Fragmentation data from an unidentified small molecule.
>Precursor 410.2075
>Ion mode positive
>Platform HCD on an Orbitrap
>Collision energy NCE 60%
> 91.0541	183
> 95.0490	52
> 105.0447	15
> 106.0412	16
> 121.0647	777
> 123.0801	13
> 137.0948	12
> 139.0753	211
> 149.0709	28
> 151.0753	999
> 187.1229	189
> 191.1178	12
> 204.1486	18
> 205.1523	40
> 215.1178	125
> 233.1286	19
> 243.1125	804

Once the [M+H]+ adduct is accounted for, M = 410.2075 - 1.0073 = 409.2002 Da.
Searched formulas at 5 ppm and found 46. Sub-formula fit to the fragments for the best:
C23H27N3O4 +0.2 ppm, 98%
C16H27N9O2S -1.5 ppm, 99%
C18H28ClN7O2 +2.3 ppm, 98%
C16H24FN9O3 +3.9 ppm, 99%
Fragment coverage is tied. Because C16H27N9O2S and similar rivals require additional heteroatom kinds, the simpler C23H27N3O4 is chosen (+0.2 ppm; RDBE 12).
Consistent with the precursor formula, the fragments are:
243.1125 C14H15N2O2+, loss of C9H13NO2
215.1178 C13H15N2O+, loss of C10H13NO3
187.1229 C12H15N2+, loss of C11H13NO4
151.0753 C9H11O2+, loss of C14H17N3O2
139.0753 C8H11O2+, loss of C15H17N3O2
121.0647 C8H9O+, loss of C15H19N3O3; methoxybenzyl
95.0490 C6H7O+, loss of C17H21N3O3
91.0541 C7H7+, loss of C16H21N3O4; benzyl/tropylium
Annotation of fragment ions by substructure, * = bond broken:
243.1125 *C(=O)c1ccc2c(c1)N(C)C(=O)C1CCCCN21
215.1178 *c1ccc2c(c1)N(C)C(=O)C1CCCCN21
151.0753 *Cc1ccc(OC)cc1OC
139.0753 *c1ccc(OC)cc1OC
Compound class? Carboxylic acids and derivatives / Amino acids, peptides, and analogues
The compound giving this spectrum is N-[(2,4-DIMETHOXYPHENYL)METHYL]-5-METHYL-6-OXO-5H,6H,6AH,7H,8H,9H,10H-PYRIDO[1,2-A]QUINOXALINE-3-CARBOXAMIDE, C23H27N3O4, SMILES COc1ccc(CNC(=O)c2ccc3c(c2)N(C)C(=O)C2CCCCN32)c(OC)c1.
